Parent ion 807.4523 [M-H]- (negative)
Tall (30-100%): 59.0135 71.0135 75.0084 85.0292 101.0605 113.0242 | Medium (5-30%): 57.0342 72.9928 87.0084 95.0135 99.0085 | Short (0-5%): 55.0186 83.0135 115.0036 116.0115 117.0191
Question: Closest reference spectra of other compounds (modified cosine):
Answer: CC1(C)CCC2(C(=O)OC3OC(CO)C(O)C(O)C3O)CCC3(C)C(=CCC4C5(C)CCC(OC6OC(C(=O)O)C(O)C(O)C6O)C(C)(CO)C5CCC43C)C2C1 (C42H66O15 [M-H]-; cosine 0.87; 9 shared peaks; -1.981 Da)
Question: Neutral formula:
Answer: C43H68O14
Question: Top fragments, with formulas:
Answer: 113.0242 C5H5O3-, 101.0605 C5H9O2-, 85.0292 C4H5O2-, 75.0084 C2H3O3-, 71.0135 C3H3O2-
Question: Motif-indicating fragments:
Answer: 113.0242 = hexuronic-acid or hexose ring fragment, 59.0135 = acetate or sugar cross-ring ion
Question: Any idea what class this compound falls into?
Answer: Prenol lipids / Terpene glycosides
Question: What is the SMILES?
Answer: C(OC(C)=O)C12C(O)CC3(C)C(=CCC4C5(C)CCC(OC6OC(C(=O)O)C(O)C(O)C6O)C(C)(CO)C5CCC43C)C1CC(C)(C)C(OC(=O)C(C)CC)C2O
Question: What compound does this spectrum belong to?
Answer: Gymnemic acid II
Question: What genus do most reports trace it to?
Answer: Gymnema
Question: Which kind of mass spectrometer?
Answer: Orbitrap ID-X
Question: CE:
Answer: NCE 60%
